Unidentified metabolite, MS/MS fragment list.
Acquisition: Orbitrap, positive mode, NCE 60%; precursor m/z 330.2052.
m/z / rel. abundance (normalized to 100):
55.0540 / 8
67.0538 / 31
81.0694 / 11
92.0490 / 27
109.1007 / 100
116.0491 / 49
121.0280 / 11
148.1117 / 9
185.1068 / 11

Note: [M+H]+ assumed; M = 330.2052 - 1.0073 = 329.1979 Da.
Accurate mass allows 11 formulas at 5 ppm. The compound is C20H27NO3 (-3.6 ppm, 8 rings plus double bonds).
Interpretation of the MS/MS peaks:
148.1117 C10H14N+, loss of C10H14O3
121.0280 C7H5O2+, loss of C13H23NO
116.0491 C8H6N+, loss of C12H22O3
109.1007 C8H13+, loss of C12H15NO3
92.0490 C6H6N+, loss of C14H22O3
81.0694 C6H9+, loss of C14H19NO3
67.0538 C5H7+, loss of C15H21NO3
Give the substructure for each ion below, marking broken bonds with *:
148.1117 *Nc1ccc(CCCC)cc1
116.0491 *CCc1ccc(N*)cc1
92.0490 *Nc1ccc(*)cc1
These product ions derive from CCCCc1ccc(NC(=O)C23CCC(C)(C(=O)O2)C3(C)C)cc1, molecular formula C20H27NO3.
